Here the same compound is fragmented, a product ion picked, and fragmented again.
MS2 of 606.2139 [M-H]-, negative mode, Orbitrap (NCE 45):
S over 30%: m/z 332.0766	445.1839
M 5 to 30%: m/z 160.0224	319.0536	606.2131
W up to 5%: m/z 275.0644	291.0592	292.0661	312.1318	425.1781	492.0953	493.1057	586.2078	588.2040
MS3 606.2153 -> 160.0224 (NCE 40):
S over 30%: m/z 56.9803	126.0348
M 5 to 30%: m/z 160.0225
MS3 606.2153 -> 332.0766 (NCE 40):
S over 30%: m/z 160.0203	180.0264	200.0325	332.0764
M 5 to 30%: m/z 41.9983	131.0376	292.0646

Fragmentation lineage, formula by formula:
C32H31F3N5O2S- -(C23H25F3N4O2)-> C9H6NS-
formula	C32H32F3N5O2S
class	Benzene and substituted derivatives / Anilides
name	ALW-II-41-27
smiles	CCN1CCN(Cc2ccc(NC(=O)c3ccc(C)c(NC(=O)c4cncc(-c5cccs5)c4)c3)cc2C(F)(F)F)CC1
